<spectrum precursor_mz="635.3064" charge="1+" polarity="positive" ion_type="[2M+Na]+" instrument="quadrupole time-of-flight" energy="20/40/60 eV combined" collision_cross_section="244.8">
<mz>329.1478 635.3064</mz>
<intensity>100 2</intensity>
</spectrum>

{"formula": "C16H22N2O4"}
